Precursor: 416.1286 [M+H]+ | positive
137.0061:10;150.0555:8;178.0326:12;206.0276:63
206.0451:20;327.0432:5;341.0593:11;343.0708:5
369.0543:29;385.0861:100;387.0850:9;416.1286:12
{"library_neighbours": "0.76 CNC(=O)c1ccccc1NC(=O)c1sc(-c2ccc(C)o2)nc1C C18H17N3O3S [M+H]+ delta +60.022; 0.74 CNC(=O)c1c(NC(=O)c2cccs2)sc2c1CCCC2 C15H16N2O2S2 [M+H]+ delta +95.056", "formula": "C20H21N3O5S", "fragments": "385.0861 C19H17N2O5S+, 369.0543 C18H13N2O5S+, 341.0593 C17H13N2O4S+, 206.0451 C10H8NO4+, 206.0276 C10H8NO2S+, 178.0326 C9H8NOS+, 150.0555 C8H8NO2+", "neutral_losses": "CH5N (methylamine) to 385.0861", "rdbe": "12", "smiles": "CNC(=O)c1cc(OC)c(OC)cc1NC(=O)c1sc(-c2ccc(C)o2)nc1C", "instrument": "Bruker timsTOF Pro 2", "collision_energy": "stepped 20/40/60 eV", "ccs": "206.7"}
